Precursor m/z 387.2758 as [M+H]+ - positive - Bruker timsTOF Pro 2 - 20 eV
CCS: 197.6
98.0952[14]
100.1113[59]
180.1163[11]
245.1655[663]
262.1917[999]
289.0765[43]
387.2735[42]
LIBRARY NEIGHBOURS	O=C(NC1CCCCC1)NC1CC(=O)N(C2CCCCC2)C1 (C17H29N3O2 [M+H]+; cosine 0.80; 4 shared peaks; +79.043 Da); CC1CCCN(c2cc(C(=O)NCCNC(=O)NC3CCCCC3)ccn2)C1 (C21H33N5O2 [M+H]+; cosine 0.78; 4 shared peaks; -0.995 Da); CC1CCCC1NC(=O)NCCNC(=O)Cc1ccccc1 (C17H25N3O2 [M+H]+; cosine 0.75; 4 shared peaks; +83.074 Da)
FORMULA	C22H34N4O2
FRAGMENTS	262.1917 C15H24N3O+; 245.1655 C15H21N2O+; 100.1113 C6H14N+
SMILES	O=C(NCc1cccc(CNC(=O)NC2CCCCC2)c1)NC1CCCCC1
